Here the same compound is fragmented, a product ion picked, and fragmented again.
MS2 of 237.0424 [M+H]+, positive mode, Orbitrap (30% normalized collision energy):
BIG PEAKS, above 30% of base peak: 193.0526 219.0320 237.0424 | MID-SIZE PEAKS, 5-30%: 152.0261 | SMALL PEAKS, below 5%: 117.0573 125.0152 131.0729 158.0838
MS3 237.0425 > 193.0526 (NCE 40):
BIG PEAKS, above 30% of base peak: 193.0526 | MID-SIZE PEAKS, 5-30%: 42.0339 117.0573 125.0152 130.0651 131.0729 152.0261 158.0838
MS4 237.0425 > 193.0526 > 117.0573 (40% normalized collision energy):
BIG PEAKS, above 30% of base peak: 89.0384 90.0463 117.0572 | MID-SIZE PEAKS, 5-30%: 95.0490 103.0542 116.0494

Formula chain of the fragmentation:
C11H10ClN2O2+ -(CO2)-> C10H10ClN2+
FORMULA: C11H9ClN2O2
SMILES: Cn1cc(C(=O)O)c(-c2ccccc2Cl)n1
